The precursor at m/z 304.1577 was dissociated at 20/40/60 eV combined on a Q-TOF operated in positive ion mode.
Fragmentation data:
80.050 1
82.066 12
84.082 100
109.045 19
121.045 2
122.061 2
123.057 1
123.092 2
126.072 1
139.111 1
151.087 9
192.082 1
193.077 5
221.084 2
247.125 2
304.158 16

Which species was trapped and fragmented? [M+H]+
Neutral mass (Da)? 303.1495
Calculated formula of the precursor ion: C15H19FN5O+
Calculated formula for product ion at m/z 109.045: C7H6F+
Chemical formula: C15H18FN5O
Structure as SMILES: O=C(NCc1ccccc1F)c1cn(C2CCNCC2)nn1
Identity: N-[(2-fluorophenyl)methyl]-1-(piperidin-4-yl)-1H-1,2,3-triazole-4-carboxamide
